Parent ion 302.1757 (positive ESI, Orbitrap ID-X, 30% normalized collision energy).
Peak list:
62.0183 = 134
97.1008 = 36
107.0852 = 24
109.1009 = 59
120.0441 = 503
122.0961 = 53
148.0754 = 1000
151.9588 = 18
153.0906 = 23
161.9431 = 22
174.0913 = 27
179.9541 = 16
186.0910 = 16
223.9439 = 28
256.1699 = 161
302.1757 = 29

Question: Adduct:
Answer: [M+H]+
Question: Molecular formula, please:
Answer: C18H23NO3
Question: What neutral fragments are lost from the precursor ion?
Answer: CH2O2 (formic acid (or H2O + CO)) to 256.1699
Question: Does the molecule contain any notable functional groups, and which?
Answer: lactone, amide, benzene ring
Question: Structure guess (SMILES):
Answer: c1ccccc1N(CC)C(=O)C12CCC(C)(C(=O)O1)C2(C)C
